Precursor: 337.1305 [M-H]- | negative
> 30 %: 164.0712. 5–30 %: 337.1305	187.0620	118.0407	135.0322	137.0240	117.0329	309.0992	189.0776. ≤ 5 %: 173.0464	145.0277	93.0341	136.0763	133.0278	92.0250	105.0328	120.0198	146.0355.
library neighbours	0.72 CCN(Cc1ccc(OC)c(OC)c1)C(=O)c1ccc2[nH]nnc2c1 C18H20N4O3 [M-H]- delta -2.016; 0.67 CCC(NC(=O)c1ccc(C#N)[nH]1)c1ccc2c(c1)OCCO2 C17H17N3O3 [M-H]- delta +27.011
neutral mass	338.1379
candidate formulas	C18H18N4O3 (-0.3 ppm), C10H20ClFN8O2 (-1.2 ppm), C14H22F3N2O2P (+2.0 ppm), C18H21ClF2N2 (+4.9 ppm); 27 CHNOPSFCl formulas within 5 ppm
formula	C18H18N4O3
precursor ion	C18H17N4O3-
fragments	309.0992 C16H13N4O3-, 187.0620 C9H7N4O-, 164.0712 C9H10NO2-, 118.0407 C6H4N3-, 117.0329 C6H3N3-
smiles	CCN(Cc1ccc2c(c1)OCCO2)C(=O)c1cnc2nc[nH]c2c1
instrument	Orbitrap ID-X
collision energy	45% (normalized)
